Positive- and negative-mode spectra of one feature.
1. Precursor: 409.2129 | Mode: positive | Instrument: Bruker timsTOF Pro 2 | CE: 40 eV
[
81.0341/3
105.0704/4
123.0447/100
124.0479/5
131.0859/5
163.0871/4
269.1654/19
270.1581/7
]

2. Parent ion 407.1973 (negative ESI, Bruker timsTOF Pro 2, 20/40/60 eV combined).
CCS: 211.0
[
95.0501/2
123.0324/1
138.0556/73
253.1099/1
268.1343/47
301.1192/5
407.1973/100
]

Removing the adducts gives 408.2056 from 409.2129 as [M+H]+; 408.2046 from 407.1973 as [M-H]-.
{"formula": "C24H28N2O4", "fragments": "from the [M+H]+ precursor, 269.1654 C17H21N2O+; 163.0871 C9H11N2O+; 131.0859 C10H11+; 123.0447 C7H7O2+; 105.0704 C8H9+", "smiles": "Cc1cc(C(=O)NCC(NC(=O)c2cc(C)oc2C)C(C)c2ccccc2)c(C)o1"}
